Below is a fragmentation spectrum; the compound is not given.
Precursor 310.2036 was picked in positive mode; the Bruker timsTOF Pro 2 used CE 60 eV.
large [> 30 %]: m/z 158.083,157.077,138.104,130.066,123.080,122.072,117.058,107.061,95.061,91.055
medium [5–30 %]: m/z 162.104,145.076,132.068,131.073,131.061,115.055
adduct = [M+H]+
neutral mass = 309.1953
precursor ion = C18H24N5+
fragments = 157.077 C10H9N2+; 138.104 C7H12N3+; 130.066 C9H8N+; 122.072 C6H8N3+; 91.055 C7H7+
formula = C18H23N5
rdbe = 10
groups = pyrrolidine; pyrazole; pyrimidine
smiles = CC(C)c1nccc(N2C3C=C(c4ccnn4C)CC2CC3)n1
